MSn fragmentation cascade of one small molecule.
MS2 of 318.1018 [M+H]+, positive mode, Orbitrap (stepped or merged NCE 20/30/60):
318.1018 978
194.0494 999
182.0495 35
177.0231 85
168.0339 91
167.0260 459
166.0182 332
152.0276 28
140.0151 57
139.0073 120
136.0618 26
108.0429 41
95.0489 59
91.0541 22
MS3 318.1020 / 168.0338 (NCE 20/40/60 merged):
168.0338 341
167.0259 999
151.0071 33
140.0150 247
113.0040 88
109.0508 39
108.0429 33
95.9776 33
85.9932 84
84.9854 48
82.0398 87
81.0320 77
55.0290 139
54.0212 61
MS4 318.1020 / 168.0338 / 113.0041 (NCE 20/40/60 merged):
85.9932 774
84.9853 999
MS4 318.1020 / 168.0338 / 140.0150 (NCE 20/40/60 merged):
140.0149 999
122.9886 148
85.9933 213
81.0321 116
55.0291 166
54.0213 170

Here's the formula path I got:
C14H16N5O2S+, minus C9H10O2 gives C5H6N5S+, minus CH2N gives C4H4N4S+
{"formula": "C14H15N5O2S", "smiles": "COc1ccccc1OCCSc1nc2ncnc(N)c2[nH]1", "name": "8-{[2-(2-methoxyphenoxy)ethyl]thio}-9H-purin-6-amine"}
